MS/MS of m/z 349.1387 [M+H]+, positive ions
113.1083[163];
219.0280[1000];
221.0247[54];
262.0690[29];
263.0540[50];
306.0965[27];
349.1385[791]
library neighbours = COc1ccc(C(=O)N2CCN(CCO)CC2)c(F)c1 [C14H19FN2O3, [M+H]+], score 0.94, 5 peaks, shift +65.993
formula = C18H21FN2O2S
smiles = Cc1cc(C(=O)N2CCN(CCO)CC2)sc1-c1ccc(F)cc1
instrument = Bruker timsTOF Pro 2
collision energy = 20 eV
ccs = 193.6
